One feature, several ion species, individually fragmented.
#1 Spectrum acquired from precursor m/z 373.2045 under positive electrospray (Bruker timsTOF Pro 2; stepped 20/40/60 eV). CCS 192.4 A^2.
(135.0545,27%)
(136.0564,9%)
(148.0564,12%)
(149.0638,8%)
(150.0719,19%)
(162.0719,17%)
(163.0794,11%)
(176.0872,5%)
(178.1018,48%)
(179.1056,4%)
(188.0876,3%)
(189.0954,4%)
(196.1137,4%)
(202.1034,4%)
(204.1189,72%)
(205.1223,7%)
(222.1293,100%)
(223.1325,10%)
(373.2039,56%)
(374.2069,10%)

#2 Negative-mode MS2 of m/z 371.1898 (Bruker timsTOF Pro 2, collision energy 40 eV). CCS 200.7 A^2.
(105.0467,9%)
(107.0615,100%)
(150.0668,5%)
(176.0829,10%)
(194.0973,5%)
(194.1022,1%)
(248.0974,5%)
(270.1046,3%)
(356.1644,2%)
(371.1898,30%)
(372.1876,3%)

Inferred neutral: 372.1972 from 373.2045 as [M+H]+; 372.1971 from 371.1898 as [M-H]-
- Identify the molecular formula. C20H25FN4O2
- Label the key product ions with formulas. from the [M+H]+ precursor, 222.1293 C13H17FNO+, 204.1189 C13H15FN+, 178.1018 C11H13FN+, 150.0719 C9H9FN+, 135.0545 C7H7N2O+
- What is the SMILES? N1(c2ccc(F)cc2C(C)NC(=O)c2n[nH]c3c2CCC3)CCC(O)CC1
